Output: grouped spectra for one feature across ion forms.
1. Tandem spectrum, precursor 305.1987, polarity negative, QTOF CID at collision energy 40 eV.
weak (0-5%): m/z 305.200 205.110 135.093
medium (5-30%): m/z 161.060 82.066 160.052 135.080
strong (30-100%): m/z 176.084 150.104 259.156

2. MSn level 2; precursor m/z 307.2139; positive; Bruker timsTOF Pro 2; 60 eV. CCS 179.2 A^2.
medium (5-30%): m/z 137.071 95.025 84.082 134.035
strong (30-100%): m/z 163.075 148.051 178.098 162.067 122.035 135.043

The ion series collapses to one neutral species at 306.2060 from 305.1987 as [M-H]-; 306.2066 from 307.2139 as [M+H]+.
{"formula": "C16H26N4O2", "fragments": "from the [M+H]+ precursor, 178.098 C9H12N3O+, 162.067 C8H8N3O+, 148.051 C7H6N3O+, 137.071 C7H9N2O+, 122.035 C5H4N3O+", "smiles": "CCOC1CCCN(C(=O)Nc2cnc(C(C)(C)C)nc2)C1"}
